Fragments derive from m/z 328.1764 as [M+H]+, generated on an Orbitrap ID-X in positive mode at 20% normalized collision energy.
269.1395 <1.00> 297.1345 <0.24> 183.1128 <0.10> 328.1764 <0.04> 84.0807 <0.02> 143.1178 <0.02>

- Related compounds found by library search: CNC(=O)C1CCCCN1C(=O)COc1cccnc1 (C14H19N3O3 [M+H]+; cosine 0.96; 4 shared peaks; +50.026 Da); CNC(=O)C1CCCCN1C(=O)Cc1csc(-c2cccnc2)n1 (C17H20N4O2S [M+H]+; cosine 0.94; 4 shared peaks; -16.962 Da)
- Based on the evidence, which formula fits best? C17H21N5O2
- Give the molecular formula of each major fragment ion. 297.1345 C16H17N4O2+; 269.1395 C15H17N4O+; 183.1128 C9H15N2O2+
- Which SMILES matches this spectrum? n1cn(CC(=O)N2CCCCC2C(=O)NC)nc1-c1ccccc1
